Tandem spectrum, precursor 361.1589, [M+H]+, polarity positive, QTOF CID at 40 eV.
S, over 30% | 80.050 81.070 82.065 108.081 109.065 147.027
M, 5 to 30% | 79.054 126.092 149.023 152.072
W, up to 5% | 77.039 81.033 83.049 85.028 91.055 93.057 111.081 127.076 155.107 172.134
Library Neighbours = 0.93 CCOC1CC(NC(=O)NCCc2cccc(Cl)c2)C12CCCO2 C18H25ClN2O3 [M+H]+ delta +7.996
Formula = C19H24N2O3S
Groups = urea; benzene ring; thiophene
Smiles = O(CC)C1CC(NC(=O)NCc2csc3ccccc23)C12CCCO2
Name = 1-[(1-benzothiophen-3-yl)methyl]-3-{3-ethoxy-5-oxaspiro[3.4]octan-1-yl}urea
